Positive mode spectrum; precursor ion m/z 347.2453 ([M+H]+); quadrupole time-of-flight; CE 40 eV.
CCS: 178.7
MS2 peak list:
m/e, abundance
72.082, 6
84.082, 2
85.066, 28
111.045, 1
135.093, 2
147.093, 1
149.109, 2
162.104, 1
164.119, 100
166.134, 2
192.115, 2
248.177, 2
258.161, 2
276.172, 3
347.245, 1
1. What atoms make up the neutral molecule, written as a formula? C19H30N4O2
2. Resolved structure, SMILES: CC1CCOC1C(=O)N1CCCC(c2[nH]ncc2CN2CCCC2)C1
